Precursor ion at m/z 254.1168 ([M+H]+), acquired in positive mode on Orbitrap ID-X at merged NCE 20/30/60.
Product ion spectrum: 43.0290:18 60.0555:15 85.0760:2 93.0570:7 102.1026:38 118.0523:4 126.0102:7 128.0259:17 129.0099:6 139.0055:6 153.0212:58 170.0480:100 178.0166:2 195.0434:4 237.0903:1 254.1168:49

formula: C11H16ClN5
rdbe: 6
class: Organic nitrogen compounds > Organonitrogen compounds > Guanidines
smiles: N(=C(N)N=C(N)Nc1ccc(Cl)cc1)C(C)C
name: chlorguanide
